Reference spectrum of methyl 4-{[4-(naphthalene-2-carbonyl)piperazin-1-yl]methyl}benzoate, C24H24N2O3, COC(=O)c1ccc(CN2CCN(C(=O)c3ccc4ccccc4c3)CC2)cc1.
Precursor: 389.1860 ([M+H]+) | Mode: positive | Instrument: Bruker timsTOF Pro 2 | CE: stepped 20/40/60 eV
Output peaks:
121.065 3
127.055 64
149.060 4
155.050 100
389.186 23
CCS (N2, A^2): 207.2
